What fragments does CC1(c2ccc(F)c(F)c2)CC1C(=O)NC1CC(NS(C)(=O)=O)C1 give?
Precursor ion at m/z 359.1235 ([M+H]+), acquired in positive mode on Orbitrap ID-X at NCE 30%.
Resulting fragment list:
43.018 8
69.057 4
70.065 39
98.060 8
127.036 2
148.043 36
165.069 24
167.067 27
175.056 2
177.051 6
180.038 7
195.062 100
212.088 13
359.123 5
